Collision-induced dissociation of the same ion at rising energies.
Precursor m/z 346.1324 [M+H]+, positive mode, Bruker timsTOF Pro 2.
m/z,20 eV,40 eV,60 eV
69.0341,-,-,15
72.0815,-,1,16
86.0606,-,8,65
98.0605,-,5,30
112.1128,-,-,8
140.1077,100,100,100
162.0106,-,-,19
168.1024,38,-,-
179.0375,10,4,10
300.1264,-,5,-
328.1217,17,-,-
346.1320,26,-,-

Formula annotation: C18H20ClN3O2
What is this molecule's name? N-(5-chloroquinolin-2-yl)-3-methyl-2-(2-oxopyrrolidin-1-yl)butanamide
Write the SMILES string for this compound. CC(C)C(C(=O)Nc1ccc2c(Cl)cccc2n1)N1CCCC1=O
